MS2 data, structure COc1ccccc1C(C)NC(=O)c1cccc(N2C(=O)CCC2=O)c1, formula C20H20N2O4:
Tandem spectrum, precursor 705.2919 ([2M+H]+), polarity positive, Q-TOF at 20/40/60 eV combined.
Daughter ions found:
MZ,height,assignment
353.149,999,C20H21N2O4+
135.081,807,C9H11O+
219.077,199,C11H11N2O3+
202.050,77,C11H8NO3+
245.095,71,
202.053,32,
105.069,23,C8H9+
Collision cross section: 256.6
